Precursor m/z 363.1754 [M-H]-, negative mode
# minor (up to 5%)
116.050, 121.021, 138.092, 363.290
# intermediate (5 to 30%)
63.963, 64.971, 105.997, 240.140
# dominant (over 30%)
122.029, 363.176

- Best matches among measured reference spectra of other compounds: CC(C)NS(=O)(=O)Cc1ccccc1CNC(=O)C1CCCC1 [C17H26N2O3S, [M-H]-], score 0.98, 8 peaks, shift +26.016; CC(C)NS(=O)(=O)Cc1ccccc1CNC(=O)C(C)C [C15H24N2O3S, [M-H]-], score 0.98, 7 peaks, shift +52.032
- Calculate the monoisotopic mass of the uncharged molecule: 364.1821
- Empirical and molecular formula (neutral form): C19H28N2O3S
- Peak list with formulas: 240.140 C16H18NO-; 122.029 C3H8NO2S-; 105.997 C2H4NO2S-; 64.971 HO2S-; 63.963 O2S-
- Fragment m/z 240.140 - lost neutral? C3H9NO2S
- Name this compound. N-[(2-{[(propan-2-yl)sulfamoyl]methyl}phenyl)methyl]bicyclo[2.2.1]heptane-2-carboxamide
- Structure, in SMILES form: CC(C)NS(=O)(=O)Cc1ccccc1CNC(=O)C1CC2CCC1C2
- Instrument: Bruker timsTOF Pro 2
- CE: stepped 20/40/60 eV
- CCS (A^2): 184.3
